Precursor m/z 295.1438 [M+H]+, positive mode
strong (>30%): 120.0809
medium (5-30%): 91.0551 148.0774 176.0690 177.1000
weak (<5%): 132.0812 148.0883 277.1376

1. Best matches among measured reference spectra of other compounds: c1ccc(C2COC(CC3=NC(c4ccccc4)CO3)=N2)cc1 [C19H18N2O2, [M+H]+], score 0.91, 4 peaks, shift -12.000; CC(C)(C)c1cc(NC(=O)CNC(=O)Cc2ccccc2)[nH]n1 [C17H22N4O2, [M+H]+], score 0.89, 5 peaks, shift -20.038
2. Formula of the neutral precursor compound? C18H18N2O2
3. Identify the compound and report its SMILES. O=C(Cc1ccccc1)NCC(=O)N1CCc2ccccc21
4. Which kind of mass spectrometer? Bruker timsTOF Pro 2
5. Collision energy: 20 eV
6. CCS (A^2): 170.6
